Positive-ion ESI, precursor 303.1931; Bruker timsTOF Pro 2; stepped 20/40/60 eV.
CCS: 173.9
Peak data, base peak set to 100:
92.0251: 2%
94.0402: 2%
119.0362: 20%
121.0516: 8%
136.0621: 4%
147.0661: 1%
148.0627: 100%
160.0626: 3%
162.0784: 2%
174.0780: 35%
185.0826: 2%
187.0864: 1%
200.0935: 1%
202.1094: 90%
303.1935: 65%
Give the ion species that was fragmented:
[M+H]+
Formula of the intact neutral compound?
C15H22N6O
Identify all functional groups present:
secondary amine; aniline nitrogen; piperidine; imidazole; pyrimidine
What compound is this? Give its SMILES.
n1cnc(N2CCC(NC3CCOCC3)CC2)c2[nH]cnc12
Can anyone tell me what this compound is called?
N-(oxan-4-yl)-1-(7H-purin-6-yl)piperidin-4-amine
